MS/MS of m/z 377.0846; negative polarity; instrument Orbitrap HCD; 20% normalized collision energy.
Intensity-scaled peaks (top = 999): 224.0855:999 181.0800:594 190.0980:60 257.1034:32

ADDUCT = [M-H]-
FORMULA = C17H19ClN4O2S
NAME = PROTO-1
SMILES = CCN1CCc2c(sc(NC(=O)Nc3ccc(Cl)cc3)c2C(N)=O)C1
